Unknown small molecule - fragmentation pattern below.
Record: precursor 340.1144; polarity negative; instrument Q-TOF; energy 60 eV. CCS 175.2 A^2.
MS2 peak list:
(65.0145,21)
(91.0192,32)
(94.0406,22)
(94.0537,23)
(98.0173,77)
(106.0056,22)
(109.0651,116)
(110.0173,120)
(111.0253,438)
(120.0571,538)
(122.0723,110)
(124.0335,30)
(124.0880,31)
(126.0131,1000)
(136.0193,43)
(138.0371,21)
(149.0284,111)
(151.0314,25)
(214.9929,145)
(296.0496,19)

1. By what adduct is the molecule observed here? [M-H]-
2. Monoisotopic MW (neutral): 341.1209
3. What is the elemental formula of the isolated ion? C15H19FN3O3S-
4. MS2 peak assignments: 126.0131 C4H4N3S-, 124.0880 C6H10N3-, 122.0723 C6H8N3-, 111.0253 C6H4FO-, 91.0192 C6H3O-
5. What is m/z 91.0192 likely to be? C6H3O-
6. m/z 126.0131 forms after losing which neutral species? C11H15FO3
7. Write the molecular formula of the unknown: C15H20FN3O3S
8. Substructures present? sulfonamide; benzene ring; pyrazole; aryl fluoride
9. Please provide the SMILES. C(C)(C)Oc1ccc(F)cc1S(=O)(=O)Nc1cc(CC)nn1C
